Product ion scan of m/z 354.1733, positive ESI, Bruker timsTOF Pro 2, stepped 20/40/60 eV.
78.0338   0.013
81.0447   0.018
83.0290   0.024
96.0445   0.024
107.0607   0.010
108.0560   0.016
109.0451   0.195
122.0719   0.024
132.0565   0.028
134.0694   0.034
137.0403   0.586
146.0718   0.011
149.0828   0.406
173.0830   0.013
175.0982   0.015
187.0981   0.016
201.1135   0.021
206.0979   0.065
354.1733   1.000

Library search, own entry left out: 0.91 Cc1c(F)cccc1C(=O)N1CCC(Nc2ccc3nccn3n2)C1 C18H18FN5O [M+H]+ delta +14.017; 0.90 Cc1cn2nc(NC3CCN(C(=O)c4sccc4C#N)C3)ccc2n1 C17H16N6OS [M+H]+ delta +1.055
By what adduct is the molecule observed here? [M+H]+
Candidate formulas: C19H20FN5O (+2.4 ppm), C11H21F6N5O (+2.8 ppm), C14H20F5N5 (+6.1 ppm), C10H23F4N5O4 (-7.3 ppm); 44 CHNOPSFCl formulas within 10 ppm
From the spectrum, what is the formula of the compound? C19H20FN5O
Tentative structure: Cc1cn2nc(NC3CCN(C(=O)c4ccc(F)c(C)c4)C3)ccc2n1
Record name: 1-(4-fluoro-3-methylbenzoyl)-N-{2-methylimidazo[1,2-b]pyridazin-6-yl}pyrrolidin-3-amine
